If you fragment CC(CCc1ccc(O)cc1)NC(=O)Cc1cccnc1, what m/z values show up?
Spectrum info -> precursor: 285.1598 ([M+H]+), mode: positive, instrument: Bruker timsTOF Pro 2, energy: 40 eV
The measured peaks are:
# m/z | intensità | assegnazione
107.050 | 999 | C7H7O+
120.045 | 978 | C7H6NO+
93.058 | 564 | C6H7N+
137.072 | 555 | C7H9N2O+
92.050 | 240 | C6H6N+
94.065 | 170 | C6H8N+
285.161 | 46 | C17H21N2O2+
77.039 | 41 | C6H5+
163.087 | 25 | C9H11N2O+
Ion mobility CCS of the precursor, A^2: 162.2
